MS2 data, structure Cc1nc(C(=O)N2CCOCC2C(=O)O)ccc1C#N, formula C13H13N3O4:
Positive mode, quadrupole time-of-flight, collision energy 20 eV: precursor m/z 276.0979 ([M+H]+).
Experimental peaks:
86.061 4 C4H8NO+
117.045 9 C7H5N2+
145.040 11 C8H5N2O+
230.093 100 C12H12N3O2+
276.098 9 C13H14N3O4+
